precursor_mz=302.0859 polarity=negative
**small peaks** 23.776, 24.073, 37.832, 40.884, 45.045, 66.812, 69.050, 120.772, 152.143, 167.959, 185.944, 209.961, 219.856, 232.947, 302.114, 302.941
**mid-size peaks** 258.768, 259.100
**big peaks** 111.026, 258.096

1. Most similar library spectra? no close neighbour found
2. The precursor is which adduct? [M-H]-
3. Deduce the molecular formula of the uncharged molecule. C16H17NO3S
4. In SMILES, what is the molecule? Cc1cc(C(=O)Nc2cccc(C(C)C(=O)O)c2)sc1C
5. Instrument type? Bruker timsTOF Pro 2
6. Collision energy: 20/40/60 eV combined
7. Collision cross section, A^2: 196.5
